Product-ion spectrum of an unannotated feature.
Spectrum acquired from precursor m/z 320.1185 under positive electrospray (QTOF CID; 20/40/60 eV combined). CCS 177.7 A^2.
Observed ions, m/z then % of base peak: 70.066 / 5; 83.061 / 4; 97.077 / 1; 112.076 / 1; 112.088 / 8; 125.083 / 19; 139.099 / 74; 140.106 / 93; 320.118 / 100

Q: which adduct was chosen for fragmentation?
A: [M+H]+
Q: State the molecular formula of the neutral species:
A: C14H17N5O2S
Q: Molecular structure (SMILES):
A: Cc1cc(C#N)ccc1S(=O)(=O)Nc1nc(C(C)C)nn1C
